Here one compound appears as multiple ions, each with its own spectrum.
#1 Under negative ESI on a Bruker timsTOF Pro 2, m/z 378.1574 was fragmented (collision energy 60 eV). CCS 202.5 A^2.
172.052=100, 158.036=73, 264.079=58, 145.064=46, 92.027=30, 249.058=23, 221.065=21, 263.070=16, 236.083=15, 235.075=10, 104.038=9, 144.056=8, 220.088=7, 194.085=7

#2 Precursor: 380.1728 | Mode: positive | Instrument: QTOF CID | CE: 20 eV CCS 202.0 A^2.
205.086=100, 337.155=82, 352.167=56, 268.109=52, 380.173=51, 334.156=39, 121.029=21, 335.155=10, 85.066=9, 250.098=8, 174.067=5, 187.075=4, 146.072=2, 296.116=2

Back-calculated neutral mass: 379.1647 from 378.1574 as [M-H]-; 379.1655 from 380.1728 as [M+H]+.
Top-ranked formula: C20H21N5O3. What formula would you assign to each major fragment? from the [M+H]+ precursor, 335.155 C19H19N4O2+; 205.086 C12H13O3+; 187.075 C12H11O2+; 121.029 C7H5O2+; 85.066 C5H9O+. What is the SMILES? n1nnc(C)n1-c1cccc(NC(=O)c2cccc(OCC3CCCO3)c2)c1.
